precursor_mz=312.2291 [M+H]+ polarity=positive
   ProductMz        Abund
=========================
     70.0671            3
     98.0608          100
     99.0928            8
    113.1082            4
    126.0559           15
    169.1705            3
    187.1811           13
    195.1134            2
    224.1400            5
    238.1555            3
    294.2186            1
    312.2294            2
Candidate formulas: C16H29N3O3 (+3.0 ppm), C10H30N7O2P (+6.3 ppm), C11H27F2N7O (-8.6 ppm); 12 CHNOPSFCl formulas within 10 ppm
What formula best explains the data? C16H29N3O3
Annotated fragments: 187.1811 C10H23N2O+, 126.0559 C6H8NO2+, 98.0608 C5H8NO+
Functional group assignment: amide; lactam; alcohol; tertiary amine; piperazine
Structure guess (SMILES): CC(C)(C)C(O)CN1CCN(C(=O)CN2CCCC2=O)CC1
Instrument: Bruker timsTOF Pro 2
Which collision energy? 40 eV
CCS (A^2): 173.7
